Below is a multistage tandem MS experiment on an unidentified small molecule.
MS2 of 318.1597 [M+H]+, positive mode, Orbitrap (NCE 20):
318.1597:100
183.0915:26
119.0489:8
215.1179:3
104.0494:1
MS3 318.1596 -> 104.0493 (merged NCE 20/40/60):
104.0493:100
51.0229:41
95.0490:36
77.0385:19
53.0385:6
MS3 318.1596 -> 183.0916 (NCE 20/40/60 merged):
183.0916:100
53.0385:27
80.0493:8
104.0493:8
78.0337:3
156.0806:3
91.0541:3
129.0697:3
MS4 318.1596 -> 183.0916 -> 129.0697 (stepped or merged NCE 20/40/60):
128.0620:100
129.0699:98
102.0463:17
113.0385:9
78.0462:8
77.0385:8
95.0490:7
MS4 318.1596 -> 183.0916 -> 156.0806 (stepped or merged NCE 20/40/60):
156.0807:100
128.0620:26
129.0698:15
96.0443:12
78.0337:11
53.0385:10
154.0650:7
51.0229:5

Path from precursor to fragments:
C20H20N3O+ -(C13H14N2O)-> C7H6N+
C20H20N3O+ -(C8H9NO)-> C12H11N2+ -(C2H2N2)-> C10H9+
C20H20N3O+ -(C8H9NO)-> C12H11N2+ -(CHN)-> C11H10N+
Give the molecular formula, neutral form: C20H19N3O. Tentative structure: Cc1ccccc1C(=O)NCCc1cnc(-c2ccccc2)nc1.
